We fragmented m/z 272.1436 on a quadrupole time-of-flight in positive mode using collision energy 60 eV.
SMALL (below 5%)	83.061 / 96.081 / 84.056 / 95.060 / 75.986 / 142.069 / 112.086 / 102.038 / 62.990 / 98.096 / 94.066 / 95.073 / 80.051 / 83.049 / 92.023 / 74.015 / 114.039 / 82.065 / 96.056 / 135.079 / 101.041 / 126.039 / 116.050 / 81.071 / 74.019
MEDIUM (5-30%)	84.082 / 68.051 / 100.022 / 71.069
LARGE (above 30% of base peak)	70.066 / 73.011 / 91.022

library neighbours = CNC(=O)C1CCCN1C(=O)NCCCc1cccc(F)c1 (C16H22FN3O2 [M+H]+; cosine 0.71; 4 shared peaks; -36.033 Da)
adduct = [M+H]+
formula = C12H21N3O2S
fragments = 91.022 C3H7OS+; 73.011 C3H5S+; 70.066 C4H8N+
smiles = CCCc1nc(CN2CC(C)S(=O)C(C)C2)no1
